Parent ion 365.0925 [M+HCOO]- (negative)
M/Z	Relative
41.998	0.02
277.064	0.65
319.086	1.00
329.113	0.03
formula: C14H16N4O3S
neutral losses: CH2O2 (formic acid from the adduct) to 319.086
class: Substituted pyrroles
name: Eniporide
smiles: Cc1cc(-n2cccc2)c(S(C)(=O)=O)cc1C(=O)N=C(N)N
instrument: Orbitrap ID-X
collision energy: NCE 20
